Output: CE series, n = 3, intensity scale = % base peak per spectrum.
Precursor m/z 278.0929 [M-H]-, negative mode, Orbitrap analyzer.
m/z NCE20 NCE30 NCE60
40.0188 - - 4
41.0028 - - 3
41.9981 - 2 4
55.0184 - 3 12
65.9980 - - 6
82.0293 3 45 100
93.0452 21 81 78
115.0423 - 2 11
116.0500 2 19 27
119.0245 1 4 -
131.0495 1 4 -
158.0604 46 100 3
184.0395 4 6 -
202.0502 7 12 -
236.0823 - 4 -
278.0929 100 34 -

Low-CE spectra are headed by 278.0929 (C16H12N3O2-); high-CE spectra are headed by 82.0293 (C4H4NO-).
Formula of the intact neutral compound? C16H13N3O2. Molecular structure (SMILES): Cc1onc(-c2ccccc2)c1C(=O)Nc1ccncc1.
